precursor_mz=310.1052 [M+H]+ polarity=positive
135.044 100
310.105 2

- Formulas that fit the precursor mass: C16H14F3NO2 (+0.8 ppm), C10H20Cl2F3N3 (-2.3 ppm), C19H16FNS (-2.7 ppm), C10H19N3O6S (-5.0 ppm); 26 CHNOPSFCl formulas within 5 ppm
- MolecularFormula: C16H14F3NO2
- Propose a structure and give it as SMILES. FC(F)(F)c1ccccc1CNCc1ccc2c(c1)OCO2
- Proposed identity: 1-(1,3-benzodioxol-5-yl)-N-[2-(trifluoromethyl)benzyl]methanamine
- Instrument: Orbitrap ID-X
- Energy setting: NCE 15
